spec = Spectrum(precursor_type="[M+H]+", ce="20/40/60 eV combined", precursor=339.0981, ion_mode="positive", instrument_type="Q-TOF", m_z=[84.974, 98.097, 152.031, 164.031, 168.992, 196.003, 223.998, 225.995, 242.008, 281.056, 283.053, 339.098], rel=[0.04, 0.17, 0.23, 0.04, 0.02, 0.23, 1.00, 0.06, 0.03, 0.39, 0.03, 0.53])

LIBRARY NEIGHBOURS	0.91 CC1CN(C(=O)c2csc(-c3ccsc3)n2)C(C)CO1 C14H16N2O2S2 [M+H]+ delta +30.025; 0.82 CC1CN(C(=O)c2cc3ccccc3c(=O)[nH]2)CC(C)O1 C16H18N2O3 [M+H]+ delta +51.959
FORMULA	C16H16F2N2O2S
RDBE	9
SMILES	CC1CN(C(=O)c2csc(-c3c(F)cccc3F)n2)CC(C)O1
